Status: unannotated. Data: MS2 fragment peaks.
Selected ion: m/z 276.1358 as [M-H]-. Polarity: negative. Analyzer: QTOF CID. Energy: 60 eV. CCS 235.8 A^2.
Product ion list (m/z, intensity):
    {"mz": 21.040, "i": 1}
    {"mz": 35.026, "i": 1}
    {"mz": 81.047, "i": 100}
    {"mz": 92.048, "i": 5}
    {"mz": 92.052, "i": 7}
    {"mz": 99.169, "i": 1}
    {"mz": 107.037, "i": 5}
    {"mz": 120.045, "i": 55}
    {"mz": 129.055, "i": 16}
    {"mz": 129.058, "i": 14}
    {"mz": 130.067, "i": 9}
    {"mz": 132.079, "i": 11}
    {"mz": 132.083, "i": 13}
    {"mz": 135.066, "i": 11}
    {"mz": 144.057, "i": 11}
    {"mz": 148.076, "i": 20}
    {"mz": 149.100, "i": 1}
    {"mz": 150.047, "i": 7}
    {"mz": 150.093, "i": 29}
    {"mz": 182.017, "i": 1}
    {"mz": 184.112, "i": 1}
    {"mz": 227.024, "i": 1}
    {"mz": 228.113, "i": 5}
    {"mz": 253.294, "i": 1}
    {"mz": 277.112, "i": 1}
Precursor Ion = C14H18N3O3-
Formula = C14H19N3O3
Groups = carboxylic acid, amide, pyrrolidine, pyrazole
Smiles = Cn1nccc1C(=O)N1C(C(=O)O)CC2CCCCC21
